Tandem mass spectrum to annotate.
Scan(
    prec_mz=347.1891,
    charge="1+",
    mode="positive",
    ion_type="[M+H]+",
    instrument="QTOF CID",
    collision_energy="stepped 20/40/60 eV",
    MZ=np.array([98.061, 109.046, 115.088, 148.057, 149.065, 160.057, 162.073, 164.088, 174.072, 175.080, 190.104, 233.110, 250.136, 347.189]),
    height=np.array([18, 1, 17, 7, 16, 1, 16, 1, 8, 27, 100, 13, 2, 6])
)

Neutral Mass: 346.1805
Formula: C18H23FN4O2
Rdbe: 9
Groups: lactam; urea; benzene ring; indole; aryl fluoride
Smiles: CC(Cc1cn(C)c2ccc(F)cc12)NC(=O)NC1CC(=O)N(C)C1
